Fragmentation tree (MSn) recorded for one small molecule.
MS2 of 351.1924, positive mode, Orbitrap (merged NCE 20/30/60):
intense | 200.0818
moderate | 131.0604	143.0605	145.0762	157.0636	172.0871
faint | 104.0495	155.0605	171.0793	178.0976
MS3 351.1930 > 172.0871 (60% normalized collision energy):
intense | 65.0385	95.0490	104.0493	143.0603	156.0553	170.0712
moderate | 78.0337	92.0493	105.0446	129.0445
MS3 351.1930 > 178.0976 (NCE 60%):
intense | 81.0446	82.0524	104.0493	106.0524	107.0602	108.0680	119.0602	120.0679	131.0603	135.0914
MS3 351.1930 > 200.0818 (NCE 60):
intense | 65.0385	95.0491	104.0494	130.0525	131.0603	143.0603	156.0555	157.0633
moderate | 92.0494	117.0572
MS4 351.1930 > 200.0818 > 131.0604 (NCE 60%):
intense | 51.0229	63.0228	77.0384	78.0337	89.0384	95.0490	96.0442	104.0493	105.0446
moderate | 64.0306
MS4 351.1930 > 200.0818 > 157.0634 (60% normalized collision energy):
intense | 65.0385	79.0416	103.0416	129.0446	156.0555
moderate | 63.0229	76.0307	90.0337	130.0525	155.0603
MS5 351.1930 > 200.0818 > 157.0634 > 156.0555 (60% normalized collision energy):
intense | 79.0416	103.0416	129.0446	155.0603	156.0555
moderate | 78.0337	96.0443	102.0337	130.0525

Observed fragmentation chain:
C19H23N6O+ -(C9H13N3O)-> C10H10N3+
C19H23N6O+ -(C10H11N3)-> C9H12N3O+
C19H23N6O+ -(C8H13N3)-> C11H10N3O+ -(C3H3NO)-> C8H7N2+
C19H23N6O+ -(C8H13N3)-> C11H10N3O+ -(C2H3O)-> C9H7N3+ -(H)-> C9H6N3+
1. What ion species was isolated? [M+H]+
2. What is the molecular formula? C19H22N6O
3. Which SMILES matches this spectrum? Cn1ccc(Nc2ccc(C(=O)N3CCC(c4ncc[nH]4)CC3)cc2)n1
